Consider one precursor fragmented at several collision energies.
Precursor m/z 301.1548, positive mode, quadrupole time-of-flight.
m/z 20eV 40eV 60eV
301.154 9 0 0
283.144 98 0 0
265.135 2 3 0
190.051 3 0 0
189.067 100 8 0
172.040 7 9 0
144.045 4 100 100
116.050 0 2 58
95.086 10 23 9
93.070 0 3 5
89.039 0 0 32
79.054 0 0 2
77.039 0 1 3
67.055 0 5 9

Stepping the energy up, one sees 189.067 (C10H9N2O2+) lose its lead to 144.045 (C9H6NO+).
adduct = [M+H]+
fragments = 283.144 C17H19N2O2+, 189.067 C10H9N2O2+, 144.045 C9H6NO+, 116.050 C8H6N+, 95.086 C7H11+
formula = C17H20N2O3
smiles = O=C(NCC1(O)CCCCC1)c1cc(=O)c2ccccc2[nH]1
